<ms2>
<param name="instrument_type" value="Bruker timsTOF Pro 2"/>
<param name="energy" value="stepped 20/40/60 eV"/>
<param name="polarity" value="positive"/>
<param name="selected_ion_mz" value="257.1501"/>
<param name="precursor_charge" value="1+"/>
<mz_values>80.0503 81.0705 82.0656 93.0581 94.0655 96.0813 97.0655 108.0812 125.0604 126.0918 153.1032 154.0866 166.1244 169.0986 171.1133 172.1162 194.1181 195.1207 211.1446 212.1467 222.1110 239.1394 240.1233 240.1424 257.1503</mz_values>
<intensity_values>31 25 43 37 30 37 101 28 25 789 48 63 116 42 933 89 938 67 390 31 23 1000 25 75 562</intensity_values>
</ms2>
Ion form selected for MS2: [M+H]+. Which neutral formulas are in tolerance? C12H20N2O4 (+2.0 ppm), C9H21FN2O5 (-2.4 ppm), C13H16N6 (-3.2 ppm), C15H19F3 (-4.1 ppm); 11 CHNOPSFCl formulas within 10 ppm. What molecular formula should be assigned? C12H20N2O4. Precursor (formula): C12H21N2O4+. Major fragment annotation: 239.1394 C12H19N2O3+, 211.1446 C11H19N2O2+, 194.1181 C11H16NO2+, 171.1133 C8H15N2O2+, 126.0918 C7H12NO+. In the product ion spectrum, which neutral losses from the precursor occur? H2O (water) to 239.1394. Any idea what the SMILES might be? CC(C)(O)C(=O)N1CC2COCCC2(C(N)=O)C1.
